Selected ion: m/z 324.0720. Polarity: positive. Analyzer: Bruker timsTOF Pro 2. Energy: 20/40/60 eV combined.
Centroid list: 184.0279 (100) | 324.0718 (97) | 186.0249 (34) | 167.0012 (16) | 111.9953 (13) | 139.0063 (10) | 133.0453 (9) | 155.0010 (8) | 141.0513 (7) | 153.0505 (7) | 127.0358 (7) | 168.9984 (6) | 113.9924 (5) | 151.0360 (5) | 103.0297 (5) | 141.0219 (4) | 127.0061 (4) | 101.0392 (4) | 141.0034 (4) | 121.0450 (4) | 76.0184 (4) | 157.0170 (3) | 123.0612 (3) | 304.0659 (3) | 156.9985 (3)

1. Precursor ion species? [M+H]+
2. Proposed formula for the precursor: C15H13ClF2N3O+
3. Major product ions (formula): 184.0279 C7H7ClN3O+, 167.0012 C7H4ClN2O+, 111.9953 C5H3ClN+
4. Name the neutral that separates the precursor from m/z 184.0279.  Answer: C8H6F2
5. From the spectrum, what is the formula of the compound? C15H12ClF2N3O
6. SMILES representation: NC(=O)c1cnc(N2CCc3c(F)ccc(F)c3C2)c(Cl)c1
